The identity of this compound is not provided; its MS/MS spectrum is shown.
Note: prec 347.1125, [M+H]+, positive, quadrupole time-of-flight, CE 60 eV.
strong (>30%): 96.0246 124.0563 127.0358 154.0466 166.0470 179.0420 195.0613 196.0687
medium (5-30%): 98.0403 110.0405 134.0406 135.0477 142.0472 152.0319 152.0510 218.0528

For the [M+H]+ case the neutral comes to 347.1125 - 1.0073 = 346.1052 Da.
Accurate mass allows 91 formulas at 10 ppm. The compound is C17H13F3N4O (+3.1 ppm, 12 rings plus double bonds).
Consistent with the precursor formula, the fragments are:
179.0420 C9H5F2N2+, loss of C8H9FN2O
152.0510 C8H7FNO+, loss of C9H7F2N3
124.0563 C7H7FN+, loss of C10H7F2N3O
110.0405 C6H5FN+, loss of C11H9F2N3O
96.0246 C5H3FN+, loss of C12H11F2N3O
Top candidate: N-[3-(2,3-difluorophenyl)-1H-pyrazol-5-yl]-3-(5-fluoropyridin-3-yl)propanamide, C17H13F3N4O, SMILES O=C(CCc1cncc(F)c1)Nc1cc(-c2cccc(F)c2F)n[nH]1
